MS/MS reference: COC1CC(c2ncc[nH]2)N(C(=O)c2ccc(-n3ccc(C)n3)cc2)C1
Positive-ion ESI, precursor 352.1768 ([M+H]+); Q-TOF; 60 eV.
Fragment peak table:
abundant (above 30% of base peak): 116.050, 119.061, 130.066, 157.076, 185.071. less abundant (5-30%): 89.039, 90.035, 103.055, 128.062, 142.053, 155.061, 156.068.
